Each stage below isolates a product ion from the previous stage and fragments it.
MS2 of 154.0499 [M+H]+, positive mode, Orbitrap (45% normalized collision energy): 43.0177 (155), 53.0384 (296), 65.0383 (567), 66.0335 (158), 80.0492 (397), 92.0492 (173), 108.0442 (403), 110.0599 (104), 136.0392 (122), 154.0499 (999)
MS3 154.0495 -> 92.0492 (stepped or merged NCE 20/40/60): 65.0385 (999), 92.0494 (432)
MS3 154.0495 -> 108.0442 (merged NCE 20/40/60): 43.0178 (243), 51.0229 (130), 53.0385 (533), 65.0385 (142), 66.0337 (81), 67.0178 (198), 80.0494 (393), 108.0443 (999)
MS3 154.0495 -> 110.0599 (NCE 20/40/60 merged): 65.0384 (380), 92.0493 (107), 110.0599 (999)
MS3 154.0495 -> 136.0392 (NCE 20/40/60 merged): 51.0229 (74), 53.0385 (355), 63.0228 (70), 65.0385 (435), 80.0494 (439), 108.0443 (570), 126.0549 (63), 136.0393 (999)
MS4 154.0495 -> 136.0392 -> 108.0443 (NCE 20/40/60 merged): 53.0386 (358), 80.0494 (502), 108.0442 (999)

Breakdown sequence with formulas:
C7H8NO3+ -(CH2O3)-> C6H6N+
C7H8NO3+ -(CH2O2)-> C6H6NO+
C7H8NO3+ -(CO2)-> C6H8NO+
C7H8NO3+ -(H2O)-> C7H6NO2+ -(CO)-> C6H6NO+
FORMULA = C7H7NO3
SMILES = Cc1cc(=O)[nH]cc1C(=O)O
